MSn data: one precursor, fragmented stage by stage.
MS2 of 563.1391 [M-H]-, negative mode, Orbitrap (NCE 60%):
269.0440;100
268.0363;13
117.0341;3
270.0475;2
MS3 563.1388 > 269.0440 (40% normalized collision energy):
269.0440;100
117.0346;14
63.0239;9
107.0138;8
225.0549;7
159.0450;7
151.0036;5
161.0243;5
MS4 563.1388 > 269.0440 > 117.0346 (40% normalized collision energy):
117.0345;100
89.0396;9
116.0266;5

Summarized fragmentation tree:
C26H27O14- -(C11H18O9)-> C15H9O5- -(C7H4O4)-> C8H5O-
formula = C26H28O14
class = Flavonoid glycosides
smiles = c1cc(O)ccc1-c1cc(=O)c2c(O)cc(OC3OC(CO)C(O)C(O)C3OC3OCC(O)(CO)C3O)cc2o1
name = apiin
reported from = Petroselinum crispum, Linum salsoloides, Limonium axillare, Lens culinaris and 1 more
